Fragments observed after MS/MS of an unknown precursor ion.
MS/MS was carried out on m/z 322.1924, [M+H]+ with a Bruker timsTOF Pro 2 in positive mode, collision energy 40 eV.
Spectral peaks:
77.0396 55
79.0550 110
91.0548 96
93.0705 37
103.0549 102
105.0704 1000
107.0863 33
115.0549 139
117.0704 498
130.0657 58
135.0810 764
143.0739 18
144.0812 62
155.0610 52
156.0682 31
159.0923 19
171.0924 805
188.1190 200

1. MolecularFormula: C20H23N3O
2. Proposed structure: CC(NCc1cccc(-c2cnn(C)c2)c1)c1cccc(CO)c1
3. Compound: {3-[1-({[3-(1-methyl-1H-pyrazol-4-yl)phenyl]methyl}amino)ethyl]phenyl}methanol
